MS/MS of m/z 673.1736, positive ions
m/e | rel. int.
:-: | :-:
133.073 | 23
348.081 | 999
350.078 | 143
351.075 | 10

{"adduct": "[2M+Na]+", "neutral_mass": "325.0919", "formula": "C14H19N3O2S2", "instrument": "Bruker timsTOF Pro 2", "collision_energy": "40 eV", "ccs": "245.2"}
